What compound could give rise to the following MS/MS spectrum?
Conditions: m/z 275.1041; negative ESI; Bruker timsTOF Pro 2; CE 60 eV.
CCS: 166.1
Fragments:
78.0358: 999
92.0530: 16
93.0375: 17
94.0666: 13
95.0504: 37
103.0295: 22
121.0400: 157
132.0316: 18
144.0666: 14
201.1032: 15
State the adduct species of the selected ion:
[M-H]-
What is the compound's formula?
C14H16N2O4
SMILES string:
O=C(c1cccnc1)N1CC2COCCC2(C(=O)O)C1
